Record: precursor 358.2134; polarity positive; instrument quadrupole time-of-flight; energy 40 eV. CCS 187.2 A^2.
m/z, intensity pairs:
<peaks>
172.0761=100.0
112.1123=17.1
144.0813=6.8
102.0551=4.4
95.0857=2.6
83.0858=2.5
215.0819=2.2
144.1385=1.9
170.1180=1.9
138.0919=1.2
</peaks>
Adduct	[M+H]+
Neutral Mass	357.2052
Precursor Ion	C20H28N3O3+
Fragments	172.0761 C11H10NO+, 144.0813 C10H10N+, 112.1123 C7H14N+
Formula	C20H27N3O3
Rdbe	9
Groups	methoxy, urea, benzene ring, pyridine
Smiles	COC1(C)CCCN(C(=O)NCc2cc3ccccc3n(C)c2=O)CC1
